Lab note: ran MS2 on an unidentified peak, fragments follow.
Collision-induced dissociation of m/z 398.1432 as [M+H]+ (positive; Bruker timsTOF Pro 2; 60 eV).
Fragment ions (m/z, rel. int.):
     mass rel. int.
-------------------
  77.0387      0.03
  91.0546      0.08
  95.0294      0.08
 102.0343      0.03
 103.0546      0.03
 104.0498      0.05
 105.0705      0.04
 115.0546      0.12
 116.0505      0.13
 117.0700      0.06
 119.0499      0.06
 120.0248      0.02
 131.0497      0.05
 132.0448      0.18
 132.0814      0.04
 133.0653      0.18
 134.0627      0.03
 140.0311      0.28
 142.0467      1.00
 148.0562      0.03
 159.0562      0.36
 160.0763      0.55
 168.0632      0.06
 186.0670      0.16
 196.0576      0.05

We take [M+H]+, so the intact neutral weighs 398.1432 - 1.0073 = 397.1359 Da.
Candidates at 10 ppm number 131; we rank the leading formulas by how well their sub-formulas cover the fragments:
C15H20F5N5S -0.1 ppm, 100%
C17H18F3N5O3 -0.6 ppm, 100%
C20H17F2N5O2 +2.2 ppm, 100%
On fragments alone C20H17F2N5O2 and C15H20F5N5S are a draw. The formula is C20H17F2N5O2 (+2.2 ppm, RDBE 14).
Peak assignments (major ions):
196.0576 C10H8F2NO+, loss of C10H10N4O
168.0632 C9H8F2N+, loss of C11H10N4O2
142.0467 C7H6F2N+, loss of C13H12N4O2
140.0311 C7H4F2N+, loss of C13H14N4O2
132.0448 C8H6NO+, loss of C12H12F2N4O
131.0497 C9H7O+, loss of C11H11F2N5O
104.0498 C7H6N+, loss of C13H12F2N4O2
95.0294 C6H4F+, loss of C14H14FN5O2
91.0546 C7H7+, loss of C13H11F2N5O2; benzyl/tropylium
Note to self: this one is O=C(NC1CCN(c2c(F)cccc2F)C1=O)c1ccccc1Cn1cncn1, C20H17F2N5O2.
